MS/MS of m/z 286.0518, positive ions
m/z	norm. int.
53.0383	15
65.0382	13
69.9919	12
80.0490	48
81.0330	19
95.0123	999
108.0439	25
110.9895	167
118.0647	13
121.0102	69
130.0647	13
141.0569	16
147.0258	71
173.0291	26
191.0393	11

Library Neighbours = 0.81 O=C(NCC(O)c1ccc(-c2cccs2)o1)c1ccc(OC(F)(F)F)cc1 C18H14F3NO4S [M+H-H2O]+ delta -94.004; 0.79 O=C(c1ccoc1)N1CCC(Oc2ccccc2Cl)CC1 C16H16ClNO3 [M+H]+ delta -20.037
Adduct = [M+H-H2O]+
Neutral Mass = 303.0565
Formula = C15H13NO4S
Smiles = O=C(NCC(O)c1ccc(-c2cccs2)o1)c1ccco1
Name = N-{2-hydroxy-2-[5-(thiophen-2-yl)furan-2-yl]ethyl}furan-2-carboxamide
Instrument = Orbitrap ID-X
Collision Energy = 60% (normalized)
